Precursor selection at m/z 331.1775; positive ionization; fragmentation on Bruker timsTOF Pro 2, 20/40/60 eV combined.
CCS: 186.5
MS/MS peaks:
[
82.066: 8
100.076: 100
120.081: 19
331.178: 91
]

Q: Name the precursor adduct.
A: [M+H]+
Q: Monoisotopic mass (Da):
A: 330.1692
Q: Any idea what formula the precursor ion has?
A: C17H23N4O3+
Q: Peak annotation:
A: 120.081 C8H10N+; 100.076 C5H10NO+; 82.066 C5H8N+
Q: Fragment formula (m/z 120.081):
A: C8H10N+
Q: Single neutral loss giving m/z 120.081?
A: C9H13N3O3
Q: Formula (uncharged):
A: C17H22N4O3
Q: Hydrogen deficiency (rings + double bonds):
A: 9
Q: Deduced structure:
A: O=C(NCCCc1ccccn1)c1coc(CN2CCC(O)C2)n1
